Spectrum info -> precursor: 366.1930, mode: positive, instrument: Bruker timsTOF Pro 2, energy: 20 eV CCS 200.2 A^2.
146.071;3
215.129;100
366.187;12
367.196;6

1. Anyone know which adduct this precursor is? [M+H]+
2. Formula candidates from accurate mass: C13H28F4N3O2P (+0.5 ppm), C20H23N5O2 (+1.5 ppm), C12H24F5N5O2 (+1.9 ppm), C17H27ClF3N3 (+3.2 ppm); 42 CHNOPSFCl formulas within 10 ppm
3. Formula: C20H23N5O2
4. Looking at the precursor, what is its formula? C20H24N5O2+
5. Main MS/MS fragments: 215.129 C12H15N4+, 146.071 C8H8N3+
6. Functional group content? amide, methoxy, tertiary amine, nitrile, benzene ring, pyridine, piperazine
7. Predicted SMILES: COc1ccccc1NC(=O)C(C)N1CCN(c2cc(C#N)ccn2)CC1
